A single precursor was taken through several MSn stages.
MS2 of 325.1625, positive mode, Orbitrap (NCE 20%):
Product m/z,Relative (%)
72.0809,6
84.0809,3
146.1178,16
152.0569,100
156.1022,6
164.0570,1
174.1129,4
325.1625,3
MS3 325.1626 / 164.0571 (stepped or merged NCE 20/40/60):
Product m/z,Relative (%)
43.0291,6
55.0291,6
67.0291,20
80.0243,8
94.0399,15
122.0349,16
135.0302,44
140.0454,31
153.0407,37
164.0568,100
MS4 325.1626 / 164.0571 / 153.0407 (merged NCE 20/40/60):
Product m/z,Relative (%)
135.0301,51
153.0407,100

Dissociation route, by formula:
C13H21N6O4+, minus C7H15NO3 gives C6H6N5O+
ADDUCT	[M+H]+
FORMULA	C13H20N6O4
SMILES	c1(=O)nc(N)[nH]c2c1ncn2COCCOC(=O)C(N)C(C)C
NAME	Valacyclovir
